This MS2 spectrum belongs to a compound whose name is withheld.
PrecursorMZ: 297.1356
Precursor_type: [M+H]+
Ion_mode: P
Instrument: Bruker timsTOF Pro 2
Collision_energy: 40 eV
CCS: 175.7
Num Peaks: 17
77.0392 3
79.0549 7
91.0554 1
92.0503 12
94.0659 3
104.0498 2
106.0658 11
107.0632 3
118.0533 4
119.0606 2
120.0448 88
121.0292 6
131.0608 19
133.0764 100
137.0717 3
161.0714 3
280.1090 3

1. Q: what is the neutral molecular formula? C16H16N4O2
2. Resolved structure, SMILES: NC(=O)c1ccc(NC(=O)C2CCc3ncncc3C2)cc1
